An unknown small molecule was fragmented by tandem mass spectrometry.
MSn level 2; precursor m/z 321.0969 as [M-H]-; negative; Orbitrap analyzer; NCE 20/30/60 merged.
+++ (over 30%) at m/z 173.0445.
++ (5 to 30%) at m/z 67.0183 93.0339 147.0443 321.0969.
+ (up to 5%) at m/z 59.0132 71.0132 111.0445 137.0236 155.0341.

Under [M-H]-, neutral M equals 321.0969 + 1.0073 = 322.1042 Da.
Got 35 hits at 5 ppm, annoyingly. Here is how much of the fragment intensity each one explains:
C16H18O7 -3.3 ppm, 100%
C14H17F3O5 +4.2 ppm, 100%
C12H14N6O5 +5.0 ppm, 100%
Result: C16H18O7 (-3.3 ppm, RDBE 8). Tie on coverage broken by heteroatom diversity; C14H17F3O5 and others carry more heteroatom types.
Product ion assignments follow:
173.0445 C7H9O5-, loss of C9H8O2
155.0341 C7H7O4-, loss of C9H10O3
147.0443 C9H7O2-, loss of C7H10O5
93.0339 C6H5O-, loss of C10H12O6
67.0183 C4H3O-, loss of C12H14O6
Fragment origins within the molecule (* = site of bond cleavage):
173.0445 *C1C(O)CC(O)(C(=O)O)CC1O
147.0443 *OC(=O)C=Cc1ccccc1
Record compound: 4-O-Cinnamoylquinic acid [C16H18O7] O=C(C=Cc1ccccc1)OC1C(O)CC(O)(C(=O)O)CC1O
Occurs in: Viscum coloratum, Viscum articulatum
